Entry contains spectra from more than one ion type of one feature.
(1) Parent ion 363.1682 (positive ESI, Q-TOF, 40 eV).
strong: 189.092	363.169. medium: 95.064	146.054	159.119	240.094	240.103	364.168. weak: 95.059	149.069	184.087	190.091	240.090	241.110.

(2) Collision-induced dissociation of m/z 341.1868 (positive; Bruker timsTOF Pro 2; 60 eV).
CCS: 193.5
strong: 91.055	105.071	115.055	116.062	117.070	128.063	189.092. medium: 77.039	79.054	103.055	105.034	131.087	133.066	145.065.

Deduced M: 340.1790 from 363.1682 as [M+Na]+; 340.1795 from 341.1868 as [M+H]+.
formula: C20H24N2O3
fragments: from the [M+Na]+ precursor, 240.103 C15H14NO2+; 240.090 C14H12N2O2+; 189.092 C12H13O2+; 184.087 C11H13NaO+
smiles: o1nc(CNC(=O)c2ccc(C3CCOCC3)cc2)c2c1CCCC2
